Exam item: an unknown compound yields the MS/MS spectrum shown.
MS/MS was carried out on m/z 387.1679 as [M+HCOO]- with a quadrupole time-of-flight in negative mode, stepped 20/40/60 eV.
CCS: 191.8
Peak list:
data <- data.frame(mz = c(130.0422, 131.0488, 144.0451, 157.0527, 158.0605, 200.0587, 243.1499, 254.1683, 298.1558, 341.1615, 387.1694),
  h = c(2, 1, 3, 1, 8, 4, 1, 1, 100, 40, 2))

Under [M+HCOO]-, neutral M equals 387.1679 - 44.9982 = 342.1697 Da.
Mass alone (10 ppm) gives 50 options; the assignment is C18H22N4O3, error +1.5 ppm, RDBE 10.
Fragment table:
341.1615 C18H21N4O3-, loss of formic acid from the adduct (CH2O2)
298.1558 C17H20N3O2-, loss of C2H3NO3
158.0605 C10H8NO-, loss of C9H15N3O4
144.0451 C9H6NO-, loss of C10H17N3O4
Assign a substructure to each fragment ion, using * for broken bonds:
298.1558 *N1CCCC(CNC(=O)Cc2cc(-c3ccccc3)on2)C1
158.0605 *Cc1cc(-c2ccccc2)on1
144.0451 *c1cc(-c2ccccc2)on1
Match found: C18H22N4O3 / NC(=O)N1CCCC(CNC(=O)Cc2cc(-c3ccccc3)on2)C1
